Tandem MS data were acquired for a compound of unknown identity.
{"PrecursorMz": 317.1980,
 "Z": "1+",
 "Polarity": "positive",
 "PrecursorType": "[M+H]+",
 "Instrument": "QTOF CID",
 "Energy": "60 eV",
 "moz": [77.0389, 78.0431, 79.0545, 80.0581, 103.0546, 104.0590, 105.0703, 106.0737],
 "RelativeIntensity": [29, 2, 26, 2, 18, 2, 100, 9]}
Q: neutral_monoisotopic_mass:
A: 316.1899
Q: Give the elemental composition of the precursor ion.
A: C17H25N4O2+
Q: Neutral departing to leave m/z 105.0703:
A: C9H16N4O2
Q: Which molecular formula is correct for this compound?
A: C17H24N4O2
Q: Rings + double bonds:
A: 8
Q: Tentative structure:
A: c1(CN2CCC(NC(=O)N3CC(=O)N(C)C3)C2)ccc(C)cc1
Q: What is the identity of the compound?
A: 3-methyl-N-{1-[(4-methylphenyl)methyl]pyrrolidin-3-yl}-4-oxoimidazolidine-1-carboxamide
